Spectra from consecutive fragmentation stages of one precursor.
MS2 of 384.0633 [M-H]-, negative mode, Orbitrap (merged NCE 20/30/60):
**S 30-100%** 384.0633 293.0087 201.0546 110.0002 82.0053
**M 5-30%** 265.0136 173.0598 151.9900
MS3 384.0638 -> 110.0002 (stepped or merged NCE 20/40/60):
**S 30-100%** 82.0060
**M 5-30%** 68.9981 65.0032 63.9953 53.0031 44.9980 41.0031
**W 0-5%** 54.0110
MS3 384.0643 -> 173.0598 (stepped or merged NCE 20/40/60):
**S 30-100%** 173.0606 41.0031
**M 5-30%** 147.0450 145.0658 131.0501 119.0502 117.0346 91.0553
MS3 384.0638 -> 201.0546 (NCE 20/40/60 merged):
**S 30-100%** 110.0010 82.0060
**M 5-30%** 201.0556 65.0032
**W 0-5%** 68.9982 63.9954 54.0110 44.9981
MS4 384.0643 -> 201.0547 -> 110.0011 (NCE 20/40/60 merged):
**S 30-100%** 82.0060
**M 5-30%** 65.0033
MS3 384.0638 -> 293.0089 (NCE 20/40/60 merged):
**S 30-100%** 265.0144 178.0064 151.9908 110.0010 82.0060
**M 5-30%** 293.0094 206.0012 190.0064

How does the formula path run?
C20H15ClNO5- -(C15H13ClNO2)-> C5H2O3-
C20H15ClNO5- -(C9H6ClNO3)-> C11H9O2-
C20H15ClNO5- -(C8H6ClNO2)-> C12H9O3- -(C7H7)-> C5H2O3-
C20H15ClNO5- -(C7H7)-> C13H8ClNO5-
{"formula": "C20H16ClNO5", "smiles": "COc1ccc(Cl)cc1NC(=O)c1cc(=O)c(OCc2ccccc2)co1"}
